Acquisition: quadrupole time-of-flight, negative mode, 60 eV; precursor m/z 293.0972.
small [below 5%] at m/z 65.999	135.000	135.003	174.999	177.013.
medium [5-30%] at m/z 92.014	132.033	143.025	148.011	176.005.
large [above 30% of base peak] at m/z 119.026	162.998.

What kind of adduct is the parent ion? [M-H]-. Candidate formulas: C12H12F2N6O (+1.4 ppm), C14H18N2O3S (+2.3 ppm), C10H18N2O8 (-6.3 ppm), C9H18F4N2O2S (+6.7 ppm); 37 CHNOPSFCl formulas within 10 ppm. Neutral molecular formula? C14H18N2O3S. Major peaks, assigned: 176.005 C8H4N2OS-, 162.998 C7H3N2OS-, 132.033 C7H4N2O-. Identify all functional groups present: ester; thioether; benzene ring; imidazole. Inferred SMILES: CCOc1ccc2nc(SCC(=O)OC(C)C)[nH]c2c1.
